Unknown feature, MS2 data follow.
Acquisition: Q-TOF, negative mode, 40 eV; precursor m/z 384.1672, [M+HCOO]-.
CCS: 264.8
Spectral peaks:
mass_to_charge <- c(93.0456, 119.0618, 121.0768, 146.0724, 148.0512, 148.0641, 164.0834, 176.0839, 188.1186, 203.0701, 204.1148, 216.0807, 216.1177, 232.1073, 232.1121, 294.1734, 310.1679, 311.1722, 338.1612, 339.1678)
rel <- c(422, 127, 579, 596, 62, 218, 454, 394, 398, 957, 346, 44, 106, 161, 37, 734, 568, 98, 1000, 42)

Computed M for [M+HCOO]-: 384.1672 - 44.9982 = 339.1690
Tolerance 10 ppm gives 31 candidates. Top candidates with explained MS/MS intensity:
C18H21N5O2 -1.6 ppm, 100%
C15H22FN5O3 -4.9 ppm, 99%
C16H26N3O3P -6.4 ppm, 99%
C17H26ClN3O2 -7.0 ppm, 98%
Coverage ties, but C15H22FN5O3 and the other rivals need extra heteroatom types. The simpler C18H21N5O2 is right (-1.6 ppm; RDBE 11).
Fragment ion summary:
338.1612 C18H20N5O2-, loss of formic acid from the adduct (CH2O2)
310.1679 C17H20N5O-, loss of C2H2O3
294.1734 C17H20N5-, loss of C2H2O4
146.0724 C8H8N3-, loss of C11H14N2O4
121.0768 C7H9N2-, loss of C12H13N3O4
Structural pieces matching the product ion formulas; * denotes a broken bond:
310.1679 *C(CCCN(*)c1cccnc1)NC(=O)c1[nH]nc2c1CCCC2
121.0768 *c1[nH]nc2c1CCCC2
Formula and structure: C18H21N5O2; O=C(NC1CCCN(c2cccnc2)C1=O)c1[nH]nc2c1CCCC2
A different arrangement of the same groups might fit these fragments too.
